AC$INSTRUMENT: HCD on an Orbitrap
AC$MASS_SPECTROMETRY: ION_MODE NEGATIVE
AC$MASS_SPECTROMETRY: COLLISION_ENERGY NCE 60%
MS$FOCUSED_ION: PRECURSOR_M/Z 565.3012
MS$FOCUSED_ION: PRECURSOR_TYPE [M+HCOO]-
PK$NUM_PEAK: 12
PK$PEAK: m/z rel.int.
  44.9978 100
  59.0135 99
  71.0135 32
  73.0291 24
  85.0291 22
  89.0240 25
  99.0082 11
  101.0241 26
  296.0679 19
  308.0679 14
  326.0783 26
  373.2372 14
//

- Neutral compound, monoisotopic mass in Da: 520.3036
- Proposed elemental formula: C29H44O8
- Major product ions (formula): 71.0135 C3H3O2-, 59.0135 C2H3O2-, 44.9978 CHO2-
- Telltale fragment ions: 59.0135 = acetate or sugar cross-ring ion
- Which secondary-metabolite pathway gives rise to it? Terpenoids / Steroids / Cardenolides
- Any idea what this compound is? Evomonoside
- Connectivity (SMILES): CC1OC(OC2CCC3(C)C(CCC4C3CCC3(C)C(C5=CC(=O)OC5)CCC43O)C2)C(O)C(O)C1O
- Name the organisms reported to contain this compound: Erysimum marshallii, Thevetia peruviana, Thevetia ahouai
